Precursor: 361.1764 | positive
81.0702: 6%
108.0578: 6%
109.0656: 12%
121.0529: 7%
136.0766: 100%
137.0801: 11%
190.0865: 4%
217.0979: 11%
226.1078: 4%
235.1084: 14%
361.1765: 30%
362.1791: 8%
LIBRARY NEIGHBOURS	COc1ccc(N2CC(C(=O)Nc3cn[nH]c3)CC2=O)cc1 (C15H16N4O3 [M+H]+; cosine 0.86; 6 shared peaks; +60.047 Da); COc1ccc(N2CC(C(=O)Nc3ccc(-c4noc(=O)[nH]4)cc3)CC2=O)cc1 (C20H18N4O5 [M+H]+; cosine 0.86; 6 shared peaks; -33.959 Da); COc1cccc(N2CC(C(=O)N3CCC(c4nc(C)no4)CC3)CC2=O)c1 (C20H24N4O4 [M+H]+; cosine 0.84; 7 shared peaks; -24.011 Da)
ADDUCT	[M+H]+
FORMULA	C19H24N2O5
FRAGMENTS	235.1084 C12H15N2O3+, 226.1078 C11H16NO4+, 217.0979 C12H13N2O2+, 136.0766 C8H10NO+, 121.0529 C7H7NO+, 109.0656 C7H9O+, 108.0578 C7H8O+, 81.0702 C6H9+
GROUPS	carboxylic acid; amide; lactam; methoxy; benzene ring
SMILES	COc1ccc(N2CC(C(=O)NC3(CC(=O)O)CCCC3)CC2=O)cc1
INSTRUMENT	Bruker timsTOF Pro 2
COLLISION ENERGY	20/40/60 eV combined
CCS	189.2
